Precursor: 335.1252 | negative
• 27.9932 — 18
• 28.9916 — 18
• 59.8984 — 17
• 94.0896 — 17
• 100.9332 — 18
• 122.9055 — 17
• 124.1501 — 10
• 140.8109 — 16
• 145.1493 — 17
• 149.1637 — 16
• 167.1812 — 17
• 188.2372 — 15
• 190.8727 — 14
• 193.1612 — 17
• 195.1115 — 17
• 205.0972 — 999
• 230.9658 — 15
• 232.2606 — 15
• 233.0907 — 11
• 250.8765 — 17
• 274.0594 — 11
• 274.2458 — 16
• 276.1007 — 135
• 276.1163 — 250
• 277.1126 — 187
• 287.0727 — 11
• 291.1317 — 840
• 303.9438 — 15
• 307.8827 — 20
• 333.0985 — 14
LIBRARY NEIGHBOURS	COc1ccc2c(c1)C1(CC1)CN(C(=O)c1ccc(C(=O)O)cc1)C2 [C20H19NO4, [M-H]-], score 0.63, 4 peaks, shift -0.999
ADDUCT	[M-H]-
FORMULA	C16H20N2O6
GROUPS	carboxylic acid, amide, methoxy, benzene ring
SMILES	COCC(=O)N1CCc2c(NC(=O)C(C)(OC)C(=O)O)cccc21
INSTRUMENT	Bruker timsTOF Pro 2
COLLISION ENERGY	20/40/60 eV combined
CCS	264.7
